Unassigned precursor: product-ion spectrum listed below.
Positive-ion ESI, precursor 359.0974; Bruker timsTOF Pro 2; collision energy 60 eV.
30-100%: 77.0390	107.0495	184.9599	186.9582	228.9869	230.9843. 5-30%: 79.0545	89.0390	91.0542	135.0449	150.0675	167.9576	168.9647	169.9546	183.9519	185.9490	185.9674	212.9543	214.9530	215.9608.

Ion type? [M+H]+
Which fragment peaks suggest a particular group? 107.0495 = hydroxybenzyl; 91.0542 = benzyl/tropylium; 77.0390 = phenyl
Q: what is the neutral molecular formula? C15H23BrN2O3
Can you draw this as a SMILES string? COc1cc(Br)c(CNCC2CN(C)CCO2)cc1OC
What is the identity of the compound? [(2-bromo-4,5-dimethoxyphenyl)methyl][(4-methylmorpholin-2-yl)methyl]amine
